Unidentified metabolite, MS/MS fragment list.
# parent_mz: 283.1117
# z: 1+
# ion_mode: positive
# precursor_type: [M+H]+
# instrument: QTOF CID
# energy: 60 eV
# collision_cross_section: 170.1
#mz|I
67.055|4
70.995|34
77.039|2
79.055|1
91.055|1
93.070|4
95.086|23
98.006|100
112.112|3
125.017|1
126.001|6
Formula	C13H18N2O3S
Smiles	C1CCCC(C(NC(=O)Cc2cscn2)C(=O)O)C1
